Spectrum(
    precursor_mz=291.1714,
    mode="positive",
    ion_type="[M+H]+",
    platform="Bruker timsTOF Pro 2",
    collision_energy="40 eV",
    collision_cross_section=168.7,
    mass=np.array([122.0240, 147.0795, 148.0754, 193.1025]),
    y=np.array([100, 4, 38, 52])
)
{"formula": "C16H22N2O3", "smiles": "CC1(C)CN(C(=O)c2cc[nH]c(=O)c2)CC2(CCCC2)O1"}
